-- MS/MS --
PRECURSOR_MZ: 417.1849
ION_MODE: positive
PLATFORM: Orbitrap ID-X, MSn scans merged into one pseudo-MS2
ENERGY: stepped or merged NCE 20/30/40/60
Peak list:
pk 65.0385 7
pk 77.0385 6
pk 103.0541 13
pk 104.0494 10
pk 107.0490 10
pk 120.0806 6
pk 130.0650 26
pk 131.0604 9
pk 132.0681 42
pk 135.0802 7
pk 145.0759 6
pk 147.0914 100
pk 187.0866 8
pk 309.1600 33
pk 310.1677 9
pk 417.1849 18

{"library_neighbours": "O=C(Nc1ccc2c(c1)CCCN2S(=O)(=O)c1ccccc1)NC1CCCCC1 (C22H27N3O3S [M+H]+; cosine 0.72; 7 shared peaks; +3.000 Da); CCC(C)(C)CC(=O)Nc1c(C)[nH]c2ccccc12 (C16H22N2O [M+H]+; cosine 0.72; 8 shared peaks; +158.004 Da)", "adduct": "[M+H]+", "candidate_formulas": "C15H25F5N6S (-1.3 ppm), C22H28N2O4S (+1.6 ppm), C14H24F4N6O4 (-4.5 ppm), C20H31ClFN2O2P (-4.7 ppm), C15H31ClFN4O4P (+5.0 ppm); 70 CHNOPSFCl formulas within 5 ppm", "formula": "C22H28N2O4S", "smiles": "c1c(NC(=O)Cc2ccc(OCC)cc2)ccc2c1CCCN2S(=O)(=O)CCC", "name": "2-(4-ethoxyphenyl)-N-[1-(propane-1-sulfonyl)-1,2,3,4-tetrahydroquinolin-6-yl]acetamide"}
